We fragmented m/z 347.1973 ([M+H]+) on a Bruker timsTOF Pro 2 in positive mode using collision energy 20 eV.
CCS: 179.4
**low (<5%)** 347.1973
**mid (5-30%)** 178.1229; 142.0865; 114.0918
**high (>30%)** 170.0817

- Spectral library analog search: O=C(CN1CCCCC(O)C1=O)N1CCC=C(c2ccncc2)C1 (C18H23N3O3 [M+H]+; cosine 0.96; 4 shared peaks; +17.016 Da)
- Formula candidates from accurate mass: C19H32ClFS (+0.9 ppm), C19H26N2O4 (+2.2 ppm), C9H24F2N8O4 (+3.4 ppm), C9H25ClF2N10 (-5.8 ppm), C15H28FN4O2P (-9.7 ppm); 39 CHNOPSFCl formulas within 10 ppm
- Which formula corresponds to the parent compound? C19H26N2O4
- Major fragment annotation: 178.1229 C11H16NO+, 170.0817 C8H12NO3+, 142.0865 C7H12NO2+, 114.0918 C6H12NO+
- Which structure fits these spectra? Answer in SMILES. COc1ccc2c(c1)N(C(=O)CN1CCCCC(O)C1=O)CCCC2
